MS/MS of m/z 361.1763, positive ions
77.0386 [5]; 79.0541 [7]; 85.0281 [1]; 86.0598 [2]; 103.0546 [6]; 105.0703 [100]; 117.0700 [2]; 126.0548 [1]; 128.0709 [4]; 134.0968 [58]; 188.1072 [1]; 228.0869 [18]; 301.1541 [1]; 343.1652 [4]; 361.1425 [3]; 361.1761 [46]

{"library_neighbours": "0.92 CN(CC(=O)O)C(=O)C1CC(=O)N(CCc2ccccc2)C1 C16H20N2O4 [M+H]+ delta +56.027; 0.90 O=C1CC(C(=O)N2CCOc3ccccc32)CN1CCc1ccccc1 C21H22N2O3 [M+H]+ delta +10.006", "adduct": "[M+H]+", "formula": "C19H24N2O5", "diagnostic_ions": "77.0386 = phenyl", "name": "2-{4-[5-oxo-1-(2-phenylethyl)pyrrolidine-3-carbonyl]morpholin-2-yl}acetic acid", "smiles": "O=C(O)CC1CN(C(=O)C2CC(=O)N(CCc3ccccc3)C2)CCO1", "instrument": "Bruker timsTOF Pro 2", "collision_energy": "20/40/60 eV combined", "ccs": "182.6"}
